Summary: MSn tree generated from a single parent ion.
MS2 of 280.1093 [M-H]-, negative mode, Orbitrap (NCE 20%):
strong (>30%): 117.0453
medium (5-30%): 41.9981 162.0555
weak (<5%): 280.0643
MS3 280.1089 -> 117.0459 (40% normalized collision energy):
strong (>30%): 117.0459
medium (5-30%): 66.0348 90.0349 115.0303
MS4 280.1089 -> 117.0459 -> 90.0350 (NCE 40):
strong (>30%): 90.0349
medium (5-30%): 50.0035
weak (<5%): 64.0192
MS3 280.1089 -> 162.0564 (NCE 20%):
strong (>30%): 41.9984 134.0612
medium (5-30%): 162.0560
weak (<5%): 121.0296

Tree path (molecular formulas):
C16H14N3O2- -(C9H9NO2)-> C7H5N2- -(CHN)-> C6H4N-
C16H14N3O2- -(C7H6N2)-> C9H8NO2-
1. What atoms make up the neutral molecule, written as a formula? C16H15N3O2
2. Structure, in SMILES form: N#Cc1ccc(NC(=O)NCC(O)c2ccccc2)cc1
